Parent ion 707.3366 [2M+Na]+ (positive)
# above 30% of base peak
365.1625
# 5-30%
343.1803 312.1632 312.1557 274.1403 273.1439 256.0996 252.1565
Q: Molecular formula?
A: C15H26N4O3S
Q: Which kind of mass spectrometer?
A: Bruker timsTOF Pro 2
Q: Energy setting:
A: 20/40/60 eV combined
Q: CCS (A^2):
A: 247.5
